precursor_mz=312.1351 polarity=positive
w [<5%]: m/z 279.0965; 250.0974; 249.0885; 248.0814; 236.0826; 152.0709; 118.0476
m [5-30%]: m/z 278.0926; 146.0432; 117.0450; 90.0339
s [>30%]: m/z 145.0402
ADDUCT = [M+H]+
CANDIDATE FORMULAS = C17H17N3O3 (+2.7 ppm), C10H14FN9O2 (+7.6 ppm), C14H18F5NO (-9.7 ppm); 36 CHNOPSFCl formulas within 10 ppm
FORMULA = C17H17N3O3
FRAGMENTS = 278.0926 C16H12N3O2+; 145.0402 C8H5N2O+; 117.0450 C7H5N2+
NAME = N-(4,5-dimethoxy-2-methylphenyl)imidazo[1,2-a]pyridine-2-carboxamide
SMILES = COc1cc(C)c(NC(=O)c2cn3ccccc3n2)cc1OC
INSTRUMENT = Bruker timsTOF Pro 2
COLLISION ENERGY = 40 eV
CCS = 173.8
